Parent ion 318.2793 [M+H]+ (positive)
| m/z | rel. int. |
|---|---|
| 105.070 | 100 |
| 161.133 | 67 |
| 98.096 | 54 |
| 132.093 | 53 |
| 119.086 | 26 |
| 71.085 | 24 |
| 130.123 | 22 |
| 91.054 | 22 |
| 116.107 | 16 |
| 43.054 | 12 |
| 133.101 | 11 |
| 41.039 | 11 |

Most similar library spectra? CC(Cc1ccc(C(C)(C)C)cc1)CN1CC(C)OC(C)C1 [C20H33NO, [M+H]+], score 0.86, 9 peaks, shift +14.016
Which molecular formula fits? C21H35NO
Note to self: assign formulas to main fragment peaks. 161.133 C12H17+, 132.093 C10H12+, 130.123 C7H16NO+, 119.086 C9H11+, 116.107 C6H14NO+, 98.096 C6H12N+, 91.054 C7H7+, 71.085 C5H11+
Compound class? Benzenoids > Benzene and substituted derivatives > Phenylpropanes
What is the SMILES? CCC(C)(C)c1ccc(CC(C)CN2CC(C)OC(C)C2)cc1
Name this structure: Amorolfine
Instrument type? Orbitrap ID-X
CE: NCE 60%
